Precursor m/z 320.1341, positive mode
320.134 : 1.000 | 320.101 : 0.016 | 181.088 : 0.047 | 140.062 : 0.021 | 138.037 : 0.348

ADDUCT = [M+H]+
NEUTRAL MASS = 319.1267
FORMULA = C15H18FN5S
FRAGMENTS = 181.088 C8H10FN4+, 138.037 C7H8NS+
INSTRUMENT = Orbitrap ID-X
COLLISION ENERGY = NCE 20%
